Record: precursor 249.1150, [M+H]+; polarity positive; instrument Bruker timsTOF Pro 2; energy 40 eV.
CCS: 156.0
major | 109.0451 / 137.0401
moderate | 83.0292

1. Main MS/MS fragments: 137.0401 C8H6FO+, 109.0451 C7H6F+
2. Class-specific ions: 109.0451 = fluorobenzyl
3. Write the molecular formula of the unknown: C12H13FN4O
4. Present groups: amide; benzene ring; aryl fluoride
5. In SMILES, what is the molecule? Cc1ccc(F)cc1C(=O)Nc1nnc(C)n1C
